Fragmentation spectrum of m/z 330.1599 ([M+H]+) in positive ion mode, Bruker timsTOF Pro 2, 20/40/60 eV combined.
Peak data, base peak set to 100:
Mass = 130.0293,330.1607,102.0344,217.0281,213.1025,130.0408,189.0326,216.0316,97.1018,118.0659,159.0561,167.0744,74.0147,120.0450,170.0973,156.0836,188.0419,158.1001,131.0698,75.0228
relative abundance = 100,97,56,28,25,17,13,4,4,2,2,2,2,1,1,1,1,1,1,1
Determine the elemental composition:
C21H19N3O
SMILES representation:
N#Cc1ccc(C(=O)N2CCC(c3cc4ccccc4[nH]3)CC2)cc1
